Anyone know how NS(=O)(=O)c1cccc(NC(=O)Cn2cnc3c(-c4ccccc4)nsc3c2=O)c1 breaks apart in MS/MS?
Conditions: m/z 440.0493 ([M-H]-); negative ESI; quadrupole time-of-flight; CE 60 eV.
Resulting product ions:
**abundant** 228.025 [C11H6N3OS-] 133.041
**less abundant** 197.003 [C7H5N2O3S-] 121.994 81.976 199.034
**low abundance** 185.018 111.002 79.982 [H2NO2S-]
